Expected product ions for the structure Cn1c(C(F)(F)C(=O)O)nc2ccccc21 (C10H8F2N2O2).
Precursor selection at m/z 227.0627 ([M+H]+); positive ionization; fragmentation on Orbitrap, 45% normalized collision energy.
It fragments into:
**MAJOR [above 30% of base peak]** 181.057 [C9H7F2N2+]
**MODERATE [5-30%]** 182.065 [C9H8F2N2+] 177.066 163.067 [C9H8FN2+] 154.042 145.076 [C9H9N2+] 143.060 [C9H7N2+] 131.060 [C8H7N2+]
